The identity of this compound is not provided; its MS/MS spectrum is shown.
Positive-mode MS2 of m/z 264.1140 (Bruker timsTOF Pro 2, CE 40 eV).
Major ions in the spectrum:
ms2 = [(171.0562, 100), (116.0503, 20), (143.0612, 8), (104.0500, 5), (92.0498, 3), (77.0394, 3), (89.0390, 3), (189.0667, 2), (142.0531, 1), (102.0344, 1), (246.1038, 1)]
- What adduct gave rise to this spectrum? [M+H]+
- So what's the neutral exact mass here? 263.1059
- Assign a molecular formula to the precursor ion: C16H14N3O+
- Base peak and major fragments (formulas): 171.0562 C10H7N2O+, 143.0612 C9H7N2+, 104.0500 C7H6N+
- formula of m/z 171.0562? C10H7N2O+
- Fragment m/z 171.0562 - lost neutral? C6H7N
- Diagnostic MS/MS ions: 77.0394 = phenyl
- What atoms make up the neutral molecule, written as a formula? C16H13N3O
- Unsaturation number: 12
- Substructures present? amide, benzene ring, imidazole
- Suggested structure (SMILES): O=C(Nc1ccccc1)c1cn(-c2ccccc2)cn1
